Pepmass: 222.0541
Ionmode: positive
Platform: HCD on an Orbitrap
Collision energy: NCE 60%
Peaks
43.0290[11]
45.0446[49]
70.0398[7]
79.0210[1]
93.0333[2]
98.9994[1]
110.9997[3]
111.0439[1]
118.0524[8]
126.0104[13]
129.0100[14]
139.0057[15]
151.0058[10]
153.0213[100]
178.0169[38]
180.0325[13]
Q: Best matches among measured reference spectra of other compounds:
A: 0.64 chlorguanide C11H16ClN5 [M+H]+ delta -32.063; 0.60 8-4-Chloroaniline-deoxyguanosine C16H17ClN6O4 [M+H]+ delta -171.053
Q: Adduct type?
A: [M+H]+
Q: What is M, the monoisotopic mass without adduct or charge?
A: 221.0468
Q: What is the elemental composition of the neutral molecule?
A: C9H8ClN5
Q: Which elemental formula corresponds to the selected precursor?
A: C9H9ClN5+
Q: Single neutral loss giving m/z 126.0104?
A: C3H4N4
Q: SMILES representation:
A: Nc1ncnc(Nc2ccc(Cl)cc2)n1
Q: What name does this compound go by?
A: Chlorazanil
